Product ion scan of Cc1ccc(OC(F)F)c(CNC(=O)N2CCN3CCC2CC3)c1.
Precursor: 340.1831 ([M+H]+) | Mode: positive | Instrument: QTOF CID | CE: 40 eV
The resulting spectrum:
**dominant** 84.0810 [C5H10N+]	72.0811 [C4H10N+]
**intermediate** 171.0618 [C9H9F2O+]	127.1235 [C7H15N2+]	123.0609 [C8H8F+]	121.0646 [C8H9O+]	99.0919 [C5H11N2+]	98.0969 [C6H12N+]	82.0655 [C5H8N+]
**minor** 148.0754 [C9H10NO+]
